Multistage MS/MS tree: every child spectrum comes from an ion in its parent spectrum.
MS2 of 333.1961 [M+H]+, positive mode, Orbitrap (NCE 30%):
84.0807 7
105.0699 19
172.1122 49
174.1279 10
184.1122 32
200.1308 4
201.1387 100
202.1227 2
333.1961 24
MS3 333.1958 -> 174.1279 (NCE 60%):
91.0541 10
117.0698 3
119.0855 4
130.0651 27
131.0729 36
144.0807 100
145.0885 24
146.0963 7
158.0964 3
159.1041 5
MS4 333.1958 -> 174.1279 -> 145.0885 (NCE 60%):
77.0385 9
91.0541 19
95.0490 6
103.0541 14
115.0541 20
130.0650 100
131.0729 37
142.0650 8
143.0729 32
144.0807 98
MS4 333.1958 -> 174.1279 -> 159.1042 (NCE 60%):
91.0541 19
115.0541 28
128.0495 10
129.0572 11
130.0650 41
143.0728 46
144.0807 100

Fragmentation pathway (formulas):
C22H25N2O+ -(C10H9NO)-> C12H16N+ -(C2H5)-> C10H11N+
C22H25N2O+ -(C10H9NO)-> C12H16N+ -(CH3)-> C11H13N+
1. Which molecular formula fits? C22H24N2O
2. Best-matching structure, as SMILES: C1Cc2cn(CC)c3cccc(c23)CN1C(=O)Cc1ccccc1C
3. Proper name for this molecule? 1-(1-ETHYL-1,3,4,6-TETRAHYDRO-5H-AZEPINO[5,4,3-CD]INDOL-5-YL)-2-(2-METHYLPHENYL)-1-ETHANONE
